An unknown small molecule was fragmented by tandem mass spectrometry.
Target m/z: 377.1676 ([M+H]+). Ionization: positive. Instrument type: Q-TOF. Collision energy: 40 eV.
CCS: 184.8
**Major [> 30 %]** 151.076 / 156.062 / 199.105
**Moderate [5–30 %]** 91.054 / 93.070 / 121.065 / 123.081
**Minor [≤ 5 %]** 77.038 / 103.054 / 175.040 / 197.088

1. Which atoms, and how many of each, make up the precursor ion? C20H23F2N2O3+
2. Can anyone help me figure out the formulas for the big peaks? 199.105 C10H13F2N2+, 156.062 C8H8F2N+, 123.081 C8H11O+, 121.065 C8H9O+, 93.070 C7H9+, 91.054 C7H7+, 77.038 C6H5+
3. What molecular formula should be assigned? C20H22F2N2O3
4. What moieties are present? amide, methoxy, aniline nitrogen, benzene ring, piperazine, aryl fluoride
5. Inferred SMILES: COc1cccc(OC)c1CC(=O)N1CCN(c2c(F)cccc2F)CC1
